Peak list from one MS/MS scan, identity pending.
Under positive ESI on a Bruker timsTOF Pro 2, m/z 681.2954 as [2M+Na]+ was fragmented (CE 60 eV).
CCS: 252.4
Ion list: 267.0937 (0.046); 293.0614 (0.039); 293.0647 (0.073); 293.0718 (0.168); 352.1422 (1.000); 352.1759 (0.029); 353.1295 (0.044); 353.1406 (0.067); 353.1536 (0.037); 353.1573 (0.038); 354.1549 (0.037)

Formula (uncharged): C18H20FN3O2
Which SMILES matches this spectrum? c1cc(C(=O)Nc2cccc(CNC(=O)NC(C)C)c2)ccc1F
